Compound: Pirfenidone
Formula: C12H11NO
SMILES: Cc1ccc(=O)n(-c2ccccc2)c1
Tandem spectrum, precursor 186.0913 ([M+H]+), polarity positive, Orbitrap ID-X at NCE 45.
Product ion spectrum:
pic 110.0600 intensité 1000 C6H8NO+
pic 186.0914 intensité 716 C12H12NO+
pic 65.0385 intensité 413
pic 92.0494 intensité 332 C6H6N+
pic 158.0964 intensité 221 C11H12N+
pic 95.0491 intensité 217
pic 143.0730 intensité 140 C10H9N+
